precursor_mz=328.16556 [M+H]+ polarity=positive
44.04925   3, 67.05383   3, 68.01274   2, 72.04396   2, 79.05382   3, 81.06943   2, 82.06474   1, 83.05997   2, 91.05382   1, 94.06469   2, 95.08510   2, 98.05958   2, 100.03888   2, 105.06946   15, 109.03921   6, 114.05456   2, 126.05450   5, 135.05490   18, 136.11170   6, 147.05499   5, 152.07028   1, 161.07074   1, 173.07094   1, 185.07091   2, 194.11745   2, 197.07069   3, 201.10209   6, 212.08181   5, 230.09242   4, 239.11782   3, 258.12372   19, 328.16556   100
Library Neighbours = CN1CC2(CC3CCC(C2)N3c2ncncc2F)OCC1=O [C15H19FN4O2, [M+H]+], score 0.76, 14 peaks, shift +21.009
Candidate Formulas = C18H21N3O3 (0.0 ppm), C12H22N7O2P (+3.1 ppm), C13H30ClN3S2 (+4.0 ppm), C11H18FN9O2 (+4.7 ppm); 18 CHNOPSFCl formulas within 5 ppm
Formula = C18H21N3O3
Fragments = 258.12372 C14H16N3O2+; 201.10209 C12H13N2O+; 136.11170 C9H14N+; 135.05490 C7H7N2O+; 105.06946 C8H9+
Smiles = CN1CC2(CC3CCC(C2)N3c2nc3ccccc3o2)OCC1=O
Instrument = Orbitrap ID-X
Collision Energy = merged NCE 20/30/45/60
